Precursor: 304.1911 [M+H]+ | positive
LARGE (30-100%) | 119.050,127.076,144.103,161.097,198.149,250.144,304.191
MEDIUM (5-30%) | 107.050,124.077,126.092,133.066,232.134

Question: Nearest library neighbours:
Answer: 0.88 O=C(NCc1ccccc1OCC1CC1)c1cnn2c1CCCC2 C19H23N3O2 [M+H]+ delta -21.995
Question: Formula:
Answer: C18H25NO3
Question: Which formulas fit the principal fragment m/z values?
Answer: 250.144 C14H20NO3+, 161.097 C11H13O+, 144.103 C7H14NO2+, 133.066 C9H9O+, 127.076 C7H11O2+, 126.092 C7H12NO+, 119.050 C8H7O+, 107.050 C7H7O+
Question: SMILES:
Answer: O=C(CCC1CCCO1)NCc1ccccc1OCC1CC1
Question: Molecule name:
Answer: N-{[2-(cyclopropylmethoxy)phenyl]methyl}-3-(oxolan-2-yl)propanamide
Question: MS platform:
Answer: Bruker timsTOF Pro 2
Question: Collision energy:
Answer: 20 eV
Question: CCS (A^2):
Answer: 176.8
